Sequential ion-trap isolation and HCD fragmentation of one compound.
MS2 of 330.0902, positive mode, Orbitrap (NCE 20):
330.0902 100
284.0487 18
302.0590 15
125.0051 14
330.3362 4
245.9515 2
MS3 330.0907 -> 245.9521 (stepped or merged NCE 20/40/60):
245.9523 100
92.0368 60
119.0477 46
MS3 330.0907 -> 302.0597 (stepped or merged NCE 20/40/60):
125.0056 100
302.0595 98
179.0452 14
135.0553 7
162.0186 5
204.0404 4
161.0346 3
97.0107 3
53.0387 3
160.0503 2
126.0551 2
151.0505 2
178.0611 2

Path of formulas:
C16H16N3O3S+ -(C2H4)-> C14H12N3O3S+
Adduct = [M+H]+
Formula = C16H15N3O3S
Smiles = CCOC(=O)c1cnn2ccc(NC(=O)c3cc(C)cs3)cc12
